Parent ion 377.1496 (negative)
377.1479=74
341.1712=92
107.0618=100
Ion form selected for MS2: [M+Cl]-. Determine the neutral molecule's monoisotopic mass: 342.1804. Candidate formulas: C17H22N6O2 (-0.7 ppm), C14H31O7P (-1.6 ppm), C16H26N2O6 (+3.3 ppm), C12H25F3N6S (-3.4 ppm), C11H27ClN6O4 (+5.8 ppm); 42 CHNOPSFCl formulas within 10 ppm. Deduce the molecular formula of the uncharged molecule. C17H22N6O2. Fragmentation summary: 341.1712 C17H21N6O2-; 107.0618 C6H7N2-. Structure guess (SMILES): Cc1cc(NC(=O)NC2CCN(c3nccn(C)c3=O)CC2)ccn1. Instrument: Bruker timsTOF Pro 2. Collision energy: stepped 20/40/60 eV. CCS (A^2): 201.1.
